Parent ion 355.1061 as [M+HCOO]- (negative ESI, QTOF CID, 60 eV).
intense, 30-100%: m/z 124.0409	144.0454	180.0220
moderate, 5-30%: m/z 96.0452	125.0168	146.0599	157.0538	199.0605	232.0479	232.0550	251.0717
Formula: C15H19ClN2O3
Smiles: Cc1c(Cl)cccc1C(=O)N1CCCC(O)(CC(N)=O)C1
